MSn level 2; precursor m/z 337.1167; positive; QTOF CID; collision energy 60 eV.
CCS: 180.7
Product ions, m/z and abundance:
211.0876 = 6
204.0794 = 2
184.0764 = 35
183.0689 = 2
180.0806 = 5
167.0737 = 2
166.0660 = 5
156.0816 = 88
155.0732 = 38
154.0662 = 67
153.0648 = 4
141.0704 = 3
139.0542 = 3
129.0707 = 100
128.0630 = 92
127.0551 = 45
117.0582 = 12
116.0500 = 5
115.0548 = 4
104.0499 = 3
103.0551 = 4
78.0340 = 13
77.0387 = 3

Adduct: [M+H]+
Precursor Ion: C17H16F3N2O2+
Diagnostic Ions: 77.0387 = phenyl
Formula: C17H15F3N2O2
Rdbe: 10
Smiles: O=C(c1cncc(-c2ccccc2)c1)N1CCC(O)(C(F)(F)F)C1
